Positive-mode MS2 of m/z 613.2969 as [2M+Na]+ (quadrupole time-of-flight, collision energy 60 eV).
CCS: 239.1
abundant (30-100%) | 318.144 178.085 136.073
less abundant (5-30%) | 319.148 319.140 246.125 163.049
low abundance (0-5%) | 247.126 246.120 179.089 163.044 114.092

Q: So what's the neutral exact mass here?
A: 295.1532
Q: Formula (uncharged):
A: C14H21N3O4
Q: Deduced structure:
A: CCn1cc(C(=O)N(CCC(=O)O)CC2CCCO2)cn1
